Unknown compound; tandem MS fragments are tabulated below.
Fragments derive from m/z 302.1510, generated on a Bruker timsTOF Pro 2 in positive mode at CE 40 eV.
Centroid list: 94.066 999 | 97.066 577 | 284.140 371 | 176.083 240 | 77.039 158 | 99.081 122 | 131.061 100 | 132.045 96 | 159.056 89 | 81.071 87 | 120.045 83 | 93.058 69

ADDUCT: [M+H]+
NEUTRAL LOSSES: H2O (water) to 284.140
FORMULA: C16H19N3O3
SMILES: CC1COCCC1c1nc(CC(=O)Nc2ccccc2)no1
